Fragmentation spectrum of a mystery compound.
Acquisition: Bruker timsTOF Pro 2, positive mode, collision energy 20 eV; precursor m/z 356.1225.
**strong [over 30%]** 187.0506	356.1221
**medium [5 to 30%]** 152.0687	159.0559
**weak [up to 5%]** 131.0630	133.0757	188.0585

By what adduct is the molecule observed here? [M+H]+
Molecular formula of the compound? C16H16F3N3O3
Translate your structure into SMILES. O=C(Cn1c(=O)cnc2ccccc21)N(CC(F)(F)F)C1CCOC1
